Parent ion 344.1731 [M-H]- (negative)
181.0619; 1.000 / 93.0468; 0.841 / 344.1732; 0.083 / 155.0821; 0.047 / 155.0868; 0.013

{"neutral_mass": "345.1801", "formula": "C17H23N5O3", "fragments": "155.0821 C7H11N2O2-, 93.0468 C5H5N2-", "smiles": "CC(C)c1noc(C(NC(=O)Nc2cccnc2)C2CCOCC2)n1", "instrument": "Bruker timsTOF Pro 2", "collision_energy": "20/40/60 eV combined", "ccs": "193.0"}
